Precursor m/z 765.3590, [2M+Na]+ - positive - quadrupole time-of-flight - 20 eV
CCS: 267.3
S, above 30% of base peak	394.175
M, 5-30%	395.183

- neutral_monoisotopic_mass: 371.1845
- What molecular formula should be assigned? C20H25N3O4
- What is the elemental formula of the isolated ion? C40H50N6NaO8+
